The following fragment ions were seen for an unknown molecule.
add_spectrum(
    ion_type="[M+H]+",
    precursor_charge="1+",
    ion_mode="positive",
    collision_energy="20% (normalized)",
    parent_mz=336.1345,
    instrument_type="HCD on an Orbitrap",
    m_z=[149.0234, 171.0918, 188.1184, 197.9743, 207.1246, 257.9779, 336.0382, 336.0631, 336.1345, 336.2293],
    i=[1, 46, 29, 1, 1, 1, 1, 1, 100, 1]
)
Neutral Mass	335.1270
Precursor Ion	C19H18N3O3+
Fragments	188.1184 C11H14N3+; 171.0918 C11H11N2+
Formula	C19H17N3O3
Rdbe	13
Groups	carboxylic acid, amide, benzene ring, imidazole
Smiles	n1ccn(-c2ccc(C(C)NC(=O)c3ccccc3C(=O)O)cc2)c1
